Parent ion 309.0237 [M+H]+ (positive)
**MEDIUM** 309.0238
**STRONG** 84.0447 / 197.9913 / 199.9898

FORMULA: C13H13BrN2O2
SMILES: O=C1CCC(C(=O)N2CCc3ccc(Br)cc32)N1
INSTRUMENT: Bruker timsTOF Pro 2
COLLISION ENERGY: 20 eV
CCS: 166.3
